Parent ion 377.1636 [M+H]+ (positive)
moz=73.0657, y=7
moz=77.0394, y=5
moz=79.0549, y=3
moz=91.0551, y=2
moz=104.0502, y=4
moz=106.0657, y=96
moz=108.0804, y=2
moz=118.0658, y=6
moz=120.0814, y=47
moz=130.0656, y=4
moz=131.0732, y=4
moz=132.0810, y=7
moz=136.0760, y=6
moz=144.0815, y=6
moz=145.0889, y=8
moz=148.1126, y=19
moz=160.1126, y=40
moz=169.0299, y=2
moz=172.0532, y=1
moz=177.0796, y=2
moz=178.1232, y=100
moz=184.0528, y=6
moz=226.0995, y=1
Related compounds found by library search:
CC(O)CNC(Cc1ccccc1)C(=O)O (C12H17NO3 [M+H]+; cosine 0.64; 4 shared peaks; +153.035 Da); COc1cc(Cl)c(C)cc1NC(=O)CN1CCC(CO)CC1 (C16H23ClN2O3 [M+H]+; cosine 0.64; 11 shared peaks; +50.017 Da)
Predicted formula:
C20H25ClN2O3
Functional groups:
amide, alcohol, methoxy, aniline nitrogen, benzene ring, aryl chloride
Inferred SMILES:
CCC(O)CN(CC(=O)Nc1cc(C)c(Cl)cc1OC)c1ccccc1
Assigned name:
N-(4-chloro-2-methoxy-5-methylphenyl)-2-[(2-hydroxybutyl)(phenyl)amino]acetamide
Instrument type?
Bruker timsTOF Pro 2
Energy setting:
40 eV
Collision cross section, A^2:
198.1
